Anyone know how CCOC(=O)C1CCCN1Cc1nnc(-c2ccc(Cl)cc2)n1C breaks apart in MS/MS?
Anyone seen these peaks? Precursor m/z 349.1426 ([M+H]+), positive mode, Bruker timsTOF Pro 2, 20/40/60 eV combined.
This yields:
70.0660:2%; 84.0812:19%; 98.0965:2%;
100.0761:13%; 128.0710:9%; 128.1075:33%;
152.0263:3%; 156.1026:100%; 206.0484:10%;
275.1068:7%; 349.1429:39%
CCS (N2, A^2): 265.6
